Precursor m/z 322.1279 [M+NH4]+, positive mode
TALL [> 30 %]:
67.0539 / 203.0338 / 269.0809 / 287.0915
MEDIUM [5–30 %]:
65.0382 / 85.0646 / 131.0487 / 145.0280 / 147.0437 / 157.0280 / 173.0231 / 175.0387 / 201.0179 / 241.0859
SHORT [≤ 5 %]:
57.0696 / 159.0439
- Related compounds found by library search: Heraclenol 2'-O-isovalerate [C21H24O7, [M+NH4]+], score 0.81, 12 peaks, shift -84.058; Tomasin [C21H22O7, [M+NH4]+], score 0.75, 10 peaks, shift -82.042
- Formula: C16H16O6
- Do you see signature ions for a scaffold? 57.0696 = butyl cation
- What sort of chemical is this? Phenylpropanoids and polyketides > Coumarins and derivatives > Furanocoumarins
- Pathway/superclass/class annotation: Shikimates and Phenylpropanoids / Coumarins
- What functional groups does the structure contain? alcohol; benzene ring; furan
- Name: Heraclenol
- What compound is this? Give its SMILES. CC(C)(O)C(O)COc1c2occc2cc2ccc(=O)oc12
- Which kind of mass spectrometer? Orbitrap ID-X
- CE: stepped or merged NCE 15/20/60
